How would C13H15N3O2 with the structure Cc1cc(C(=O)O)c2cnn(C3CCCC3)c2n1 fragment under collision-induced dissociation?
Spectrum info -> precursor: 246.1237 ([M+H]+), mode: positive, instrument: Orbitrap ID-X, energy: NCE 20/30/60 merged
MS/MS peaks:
Abundant (over 30%)	178.0610 / 246.1234
Less abundant (5 to 30%)	67.0539 / 94.0648 / 122.0597
Low abundance (up to 5%)	53.0383 / 91.0287 / 204.0766
